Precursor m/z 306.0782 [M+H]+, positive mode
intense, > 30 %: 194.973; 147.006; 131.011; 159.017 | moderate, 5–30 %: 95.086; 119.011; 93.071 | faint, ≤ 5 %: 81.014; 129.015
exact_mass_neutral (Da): 305.0697. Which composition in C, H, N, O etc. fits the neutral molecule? C13H14F3NO2S. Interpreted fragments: 194.973 C6H2F3O2S+; 131.011 C6H2F3+; 95.086 C7H11+. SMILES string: O=S(=O)(c1ccc(F)c(F)c1F)N1CC2(CCCC2)C1. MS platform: Bruker timsTOF Pro 2. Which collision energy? 40 eV.
